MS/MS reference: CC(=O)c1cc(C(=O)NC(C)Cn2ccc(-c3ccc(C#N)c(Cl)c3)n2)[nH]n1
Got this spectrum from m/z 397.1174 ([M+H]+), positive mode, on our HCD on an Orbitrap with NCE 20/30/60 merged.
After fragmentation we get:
over 30%: 136.0503 [C6H6N3O+], 194.0925 [C9H12N3O2+]
5 to 30%: 58.0649 [C3H8N+], 59.0489, 155.0449, 397.1181 [C19H18ClN6O2+]
up to 5%: 43.0177 [C2H3O+], 244.0640 [C13H11ClN3+]
